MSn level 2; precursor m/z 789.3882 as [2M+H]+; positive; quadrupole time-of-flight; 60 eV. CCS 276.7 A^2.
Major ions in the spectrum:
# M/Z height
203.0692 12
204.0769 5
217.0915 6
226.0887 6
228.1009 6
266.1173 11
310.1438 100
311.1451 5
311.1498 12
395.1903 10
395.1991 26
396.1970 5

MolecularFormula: C23H26N2O4
Assigned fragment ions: 310.1438 C19H20NO3+, 266.1173 C17H16NO2+, 228.1009 C14H14NO2+, 203.0692 C12H11O3+
Compound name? 4-[(oxolan-2-yl)methoxy]-N-{3-[(2-oxopyrrolidin-1-yl)methyl]phenyl}benzamide
Proposed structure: O=C(Nc1cccc(CN2CCCC2=O)c1)c1ccc(OCC2CCCO2)cc1
